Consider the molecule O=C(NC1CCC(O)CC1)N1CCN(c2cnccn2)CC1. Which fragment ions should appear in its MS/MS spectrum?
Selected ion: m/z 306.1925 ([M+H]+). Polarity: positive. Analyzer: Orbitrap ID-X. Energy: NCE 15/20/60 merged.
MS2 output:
44.049 [3];
81.070 [4];
95.060 [7];
97.039 [3];
122.071 [58];
148.087 [3];
165.114 [100];
306.193 [3]
